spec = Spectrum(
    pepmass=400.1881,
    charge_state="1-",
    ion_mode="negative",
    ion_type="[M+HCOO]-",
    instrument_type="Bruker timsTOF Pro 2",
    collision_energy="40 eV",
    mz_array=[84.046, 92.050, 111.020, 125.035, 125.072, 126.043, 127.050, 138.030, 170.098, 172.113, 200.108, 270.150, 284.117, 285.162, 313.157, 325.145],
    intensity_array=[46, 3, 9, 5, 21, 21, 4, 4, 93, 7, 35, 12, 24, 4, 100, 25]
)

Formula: C20H25N3O3
Smiles: CCc1onc(C)c1NC(=O)NC1c2ccccc2CC12CCOCC2
